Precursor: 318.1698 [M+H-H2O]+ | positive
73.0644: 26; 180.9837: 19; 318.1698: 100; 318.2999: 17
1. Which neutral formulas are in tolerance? C16H27F2NO2S (+0.1 ppm), C18H25NO5 (-0.6 ppm), C19H26FNOS (+3.5 ppm), C19H21N5O (-4.5 ppm); 14 CHNOPSFCl formulas within 5 ppm
2. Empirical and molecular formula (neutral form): C18H25NO5
3. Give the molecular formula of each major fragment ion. 73.0644 C4H9O+
4. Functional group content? carboxylic acid; amide; benzene ring
5. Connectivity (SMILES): CCOCCOc1cccc(NC(=O)C2CCCCC2C(=O)O)c1
6. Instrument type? Orbitrap ID-X
7. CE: 20% (normalized)
